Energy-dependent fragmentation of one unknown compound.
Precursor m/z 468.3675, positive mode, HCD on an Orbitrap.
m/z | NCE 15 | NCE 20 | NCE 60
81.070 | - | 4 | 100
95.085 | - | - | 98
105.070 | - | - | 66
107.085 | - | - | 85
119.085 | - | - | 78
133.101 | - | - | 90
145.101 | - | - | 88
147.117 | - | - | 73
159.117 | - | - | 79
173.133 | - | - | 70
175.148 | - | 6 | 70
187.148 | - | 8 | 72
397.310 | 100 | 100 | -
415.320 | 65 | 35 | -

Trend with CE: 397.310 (C27H41O2+) dominant early, 81.070 (C6H9+) dominant late.
ADDUCT: [M+NH4]+
FORMULA: C27H46O5
SMILES: CCC1C(O)C2C(CC(O)C3(C)C(C(C)CC(C)C(=O)O)CCC23)C2(C)CCC(O)CC12
